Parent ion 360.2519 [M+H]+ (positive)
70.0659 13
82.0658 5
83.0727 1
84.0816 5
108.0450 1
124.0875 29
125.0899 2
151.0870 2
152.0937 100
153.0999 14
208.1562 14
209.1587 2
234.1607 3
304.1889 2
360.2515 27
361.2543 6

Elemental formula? C18H29N7O. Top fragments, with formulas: 208.1562 C10H18N5+, 152.0937 C6H10N5+, 124.0875 C6H10N3+. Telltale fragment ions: 70.0659 = pyrrolinium (proline/pyrrolidine immonium). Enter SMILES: C(c1cc(OC2CCN(Cc3nnnn3C(C)(C)C)C2)ccn1)N(C)C. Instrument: Bruker timsTOF Pro 2. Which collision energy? stepped 20/40/60 eV. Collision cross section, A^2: 184.5.
